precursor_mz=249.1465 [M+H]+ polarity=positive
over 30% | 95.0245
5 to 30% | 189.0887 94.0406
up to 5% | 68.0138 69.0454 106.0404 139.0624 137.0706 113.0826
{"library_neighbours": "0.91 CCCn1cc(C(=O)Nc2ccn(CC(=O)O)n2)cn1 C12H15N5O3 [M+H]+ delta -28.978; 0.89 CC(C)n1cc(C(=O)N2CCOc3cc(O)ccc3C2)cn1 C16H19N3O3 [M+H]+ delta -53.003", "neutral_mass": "248.1386", "formula": "C11H16N6O", "smiles": "CCCn1cc(C(=O)Nc2nc(C)n(C)n2)cn1", "instrument": "Bruker timsTOF Pro 2", "collision_energy": "60 eV", "ccs": "161.4"}
